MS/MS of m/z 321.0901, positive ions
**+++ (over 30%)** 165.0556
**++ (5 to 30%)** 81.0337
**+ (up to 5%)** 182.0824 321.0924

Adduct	[M+H]+
Formula	C15H16N2O4S
Rdbe	9
Name	N-(2,6-dimethoxybenzoyl)-N'-(2-furylmethyl)thiourea
Smiles	COc1cccc(OC)c1C(=O)NC(=S)NCc1ccco1
Instrument	Orbitrap ID-X
Collision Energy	NCE 15
